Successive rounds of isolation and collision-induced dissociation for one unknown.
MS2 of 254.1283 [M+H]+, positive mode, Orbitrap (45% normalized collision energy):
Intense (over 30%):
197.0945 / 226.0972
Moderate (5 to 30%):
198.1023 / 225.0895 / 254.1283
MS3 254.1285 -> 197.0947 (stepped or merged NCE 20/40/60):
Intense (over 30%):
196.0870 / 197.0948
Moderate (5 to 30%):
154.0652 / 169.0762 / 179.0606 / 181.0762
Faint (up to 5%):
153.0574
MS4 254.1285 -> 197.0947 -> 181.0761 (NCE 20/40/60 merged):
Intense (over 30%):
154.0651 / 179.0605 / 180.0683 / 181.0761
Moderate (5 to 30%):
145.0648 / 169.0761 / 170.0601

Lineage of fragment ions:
C15H16N3O+ -(C3H5O)-> C12H11N3+ -(H2N)-> C12H9N2+
formula: C15H15N3O
name: Ethacridine
smiles: CCOc1ccc2nc3cc(N)ccc3c(N)c2c1
